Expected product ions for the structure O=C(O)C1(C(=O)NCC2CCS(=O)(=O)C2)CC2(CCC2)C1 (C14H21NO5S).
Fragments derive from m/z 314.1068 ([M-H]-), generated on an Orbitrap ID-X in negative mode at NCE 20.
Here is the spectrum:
above 30% of base peak	270.117 [C13H20NO3S-]
5-30%	63.962 [O2S-], 64.970 [HO2S-]
below 5%	314.107 [C14H20NO5S-]
